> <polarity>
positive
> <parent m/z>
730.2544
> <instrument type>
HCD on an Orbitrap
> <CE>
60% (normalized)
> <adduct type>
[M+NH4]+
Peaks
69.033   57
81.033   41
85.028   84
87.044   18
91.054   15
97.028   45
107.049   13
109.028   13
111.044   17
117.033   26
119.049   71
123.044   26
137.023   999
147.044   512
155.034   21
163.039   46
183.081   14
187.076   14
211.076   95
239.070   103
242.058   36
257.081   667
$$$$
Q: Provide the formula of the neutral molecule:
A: C32H40O18
Q: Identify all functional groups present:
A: ketone, alcohol, glycoside, benzene ring
Q: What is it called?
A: Glucoquiritin apioside
Q: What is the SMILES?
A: O=C1CC(c2ccc(OC3OC(CO)C(O)C(O)C3OC3OCC(O)(CO)C3O)cc2)Oc2cc(OC3OC(CO)C(O)C(O)C3O)ccc21
Q: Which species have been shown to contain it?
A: Glycyrrhiza uralensis, Glycyrrhiza inflata
